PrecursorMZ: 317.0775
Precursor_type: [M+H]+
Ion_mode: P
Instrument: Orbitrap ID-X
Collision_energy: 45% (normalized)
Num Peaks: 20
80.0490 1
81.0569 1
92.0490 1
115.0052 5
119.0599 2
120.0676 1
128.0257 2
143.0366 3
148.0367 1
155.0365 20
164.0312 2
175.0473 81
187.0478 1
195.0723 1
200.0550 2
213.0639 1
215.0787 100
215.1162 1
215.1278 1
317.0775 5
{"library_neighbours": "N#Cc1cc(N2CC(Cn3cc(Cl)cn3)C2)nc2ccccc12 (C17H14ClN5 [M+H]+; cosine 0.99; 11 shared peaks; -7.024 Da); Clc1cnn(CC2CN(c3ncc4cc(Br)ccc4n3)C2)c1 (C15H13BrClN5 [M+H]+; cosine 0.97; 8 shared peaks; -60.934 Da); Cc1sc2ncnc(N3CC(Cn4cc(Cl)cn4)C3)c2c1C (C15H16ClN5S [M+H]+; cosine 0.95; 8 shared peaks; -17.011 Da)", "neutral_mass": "316.0703", "candidate_formulas": "C13H12ClF3N4 (-0.1 ppm), C15H18ClFO2S (+0.7 ppm), C15H12N2O6 (+2.2 ppm), C18H11F3O2 (-2.8 ppm), C13H14F2N2O3S (+2.9 ppm); 37 CHNOPSFCl formulas within 5 ppm", "formula": "C13H12ClF3N4", "smiles": "FC(F)(F)c1ccc(N2CC(Cn3cc(Cl)cn3)C2)nc1"}
